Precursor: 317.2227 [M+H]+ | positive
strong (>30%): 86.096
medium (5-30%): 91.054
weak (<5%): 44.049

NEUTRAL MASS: 316.2151
FORMULA: C19H28N2O2
SMILES: CC(C)CC(NC(=O)Cc1ccccc1)C(=O)N1CCCCC1
INSTRUMENT: Orbitrap ID-X
COLLISION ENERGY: 60% (normalized)
